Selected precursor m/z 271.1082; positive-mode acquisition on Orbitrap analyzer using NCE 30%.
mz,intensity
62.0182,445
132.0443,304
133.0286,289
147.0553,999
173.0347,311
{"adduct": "[M+H-2H2O]+", "formula": "C15H18N2O5", "fragments": "173.0347 C9H5N2O2+, 147.0553 C8H7N2O+, 133.0286 C8H5O2+, 132.0443 C8H6NO+", "class": "Benzoic acids and derivatives", "smiles": "C(CCCC(=O)O)CC(=O)NN=Cc1ccccc1C(=O)O", "name": "IDE1"}
